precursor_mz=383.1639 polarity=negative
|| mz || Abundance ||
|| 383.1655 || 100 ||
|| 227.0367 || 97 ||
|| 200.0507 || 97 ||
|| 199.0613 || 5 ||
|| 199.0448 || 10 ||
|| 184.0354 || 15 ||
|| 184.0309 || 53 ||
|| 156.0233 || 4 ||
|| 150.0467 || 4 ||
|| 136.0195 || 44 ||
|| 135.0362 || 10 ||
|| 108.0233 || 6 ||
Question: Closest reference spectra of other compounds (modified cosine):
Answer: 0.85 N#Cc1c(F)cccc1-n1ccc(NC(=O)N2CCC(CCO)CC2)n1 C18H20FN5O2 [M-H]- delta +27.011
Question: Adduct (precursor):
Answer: [M-H]-
Question: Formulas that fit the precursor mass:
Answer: C19H21FN6O2 (+0.5 ppm), C14H24F4N6S (-2.0 ppm), C15H29FN2O6S (-4.8 ppm); 89 CHNOPSFCl formulas within 10 ppm
Question: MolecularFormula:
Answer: C19H21FN6O2
Question: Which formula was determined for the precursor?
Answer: C19H20FN6O2-
Question: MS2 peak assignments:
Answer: 199.0613 C10H7N4O-; 184.0309 C10H3FN3-
Question: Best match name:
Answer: N-[1-(2-cyano-3-fluorophenyl)-1H-pyrazol-3-yl]-4-methyl-octahydro-2H-pyrido[4,3-b][1,4]oxazine-6-carboxamide
Question: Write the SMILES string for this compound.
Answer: CN1CCOC2CCN(C(=O)Nc3ccn(-c4cccc(F)c4C#N)n3)CC21
Question: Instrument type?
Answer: Bruker timsTOF Pro 2
Question: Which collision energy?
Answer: 40 eV
Question: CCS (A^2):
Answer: 197.8
